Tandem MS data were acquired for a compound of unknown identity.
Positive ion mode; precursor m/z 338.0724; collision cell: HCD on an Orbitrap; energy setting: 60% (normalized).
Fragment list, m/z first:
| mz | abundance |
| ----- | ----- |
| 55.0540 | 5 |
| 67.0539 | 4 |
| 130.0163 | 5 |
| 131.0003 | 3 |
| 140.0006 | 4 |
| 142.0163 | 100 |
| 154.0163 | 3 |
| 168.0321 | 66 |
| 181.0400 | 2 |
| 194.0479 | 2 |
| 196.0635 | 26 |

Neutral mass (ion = [M+H]+): 338.0724 - 1.0073 = 337.0651 Da.
Mass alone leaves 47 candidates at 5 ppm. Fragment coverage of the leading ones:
C15H16ClN3O2S -0.2 ppm, 100%
C14H16N3O3PS +0.4 ppm, 100%
C10H17Cl2N7S +2.4 ppm, 100%
Both C15H16ClN3O2S and C10H17Cl2N7S annotate the same product ions, yet the formula is C15H16ClN3O2S (-0.2 ppm, RDBE 9).
Candidate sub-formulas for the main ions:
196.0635 C9H11ClN3+, loss of C6H6O2S
168.0321 C7H7ClN3+, loss of C8H10O2S
142.0163 C5H5ClN3+, loss of C10H12O2S
140.0006 C5H3ClN3+, loss of C10H14O2S
130.0163 C4H5ClN3+, loss of C11H12O2S
67.0539 C5H7+, loss of C10H10ClN3O2S
55.0540 C4H7+, loss of C11H10ClN3O2S
Give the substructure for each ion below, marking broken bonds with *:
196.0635 *C1CCN(c2ncc(Cl)cn2)CC1
130.0163 *N(*)c1ncc(Cl)cn1
The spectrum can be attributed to 2-[4-(Benzenesulfonyl)piperidin-1-yl]-5-chloropyrimidine, C15H16ClN3O2S, O=S(=O)(c1ccccc1)C1CCN(c2ncc(Cl)cn2)CC1.
